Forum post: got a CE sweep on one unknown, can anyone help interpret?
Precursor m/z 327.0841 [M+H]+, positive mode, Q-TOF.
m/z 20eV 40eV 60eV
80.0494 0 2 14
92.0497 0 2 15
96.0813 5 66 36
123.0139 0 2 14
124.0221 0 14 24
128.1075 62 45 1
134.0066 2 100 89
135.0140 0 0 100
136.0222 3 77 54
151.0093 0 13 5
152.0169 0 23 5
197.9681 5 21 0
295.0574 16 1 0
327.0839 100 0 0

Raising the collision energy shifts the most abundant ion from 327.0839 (C14H19N2O3S2+) to 135.0140 (C7H5NS+).
formula: C14H18N2O3S2
smiles: COCC1CCCN(S(=O)(=O)c2cnc3ccsc3c2)C1
name: 3-(methoxymethyl)-1-{thieno[3,2-b]pyridine-6-sulfonyl}piperidine
